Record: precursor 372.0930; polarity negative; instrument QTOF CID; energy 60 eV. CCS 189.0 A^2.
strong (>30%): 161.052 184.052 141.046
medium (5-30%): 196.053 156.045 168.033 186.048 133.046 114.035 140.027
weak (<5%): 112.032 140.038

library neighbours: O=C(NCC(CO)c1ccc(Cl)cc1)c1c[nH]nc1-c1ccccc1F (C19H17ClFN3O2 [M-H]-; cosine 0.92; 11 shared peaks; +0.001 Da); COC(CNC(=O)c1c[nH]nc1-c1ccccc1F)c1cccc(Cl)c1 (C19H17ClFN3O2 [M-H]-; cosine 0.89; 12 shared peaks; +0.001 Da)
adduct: [M-H]-
formula: C19H17ClFN3O2
precursor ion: C19H16ClFN3O2-
fragments: 184.052 C10H6N3O-, 161.052 C9H6FN2-, 156.045 C10H6NO-, 141.046 C9H5N2-, 114.035 C8H4N-
rdbe: 12
groups: amide, alcohol, benzene ring, pyrazole, aryl fluoride, aryl chloride
smiles: O=C(NCC(CO)c1cccc(Cl)c1)c1c[nH]nc1-c1ccccc1F
